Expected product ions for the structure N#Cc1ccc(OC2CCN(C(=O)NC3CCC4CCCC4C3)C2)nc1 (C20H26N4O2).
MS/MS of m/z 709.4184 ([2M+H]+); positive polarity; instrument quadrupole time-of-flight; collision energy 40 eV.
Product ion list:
mz 190.0962 relInt 29 annotation C10H12N3O+
mz 216.0763 relInt 6 annotation C11H10N3O2+
mz 233.1049 relInt 14 annotation C11H13N4O2+
mz 235.1827 relInt 21 annotation C14H23N2O+
mz 355.2142 relInt 100 annotation C20H27N4O2+
